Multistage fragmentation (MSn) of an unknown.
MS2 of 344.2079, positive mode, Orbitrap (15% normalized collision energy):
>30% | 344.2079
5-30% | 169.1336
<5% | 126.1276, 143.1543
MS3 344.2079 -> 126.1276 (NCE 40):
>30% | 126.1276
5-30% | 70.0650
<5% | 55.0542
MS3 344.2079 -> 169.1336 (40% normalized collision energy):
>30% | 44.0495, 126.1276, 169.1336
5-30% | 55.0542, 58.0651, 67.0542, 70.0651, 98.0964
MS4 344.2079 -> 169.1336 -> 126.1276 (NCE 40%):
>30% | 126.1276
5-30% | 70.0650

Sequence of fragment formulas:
C18H26N5O2+ -(C10H10N4O2)-> C8H16N+
C18H26N5O2+ -(C9H9N3O)-> C9H17N2O+ -(CHNO)-> C8H16N+
{"adduct": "[M+H]+", "formula": "C18H25N5O2", "smiles": "Cc1nc(-c2cccc(NC(=O)NCCC3CCN(C)CC3)c2)no1"}
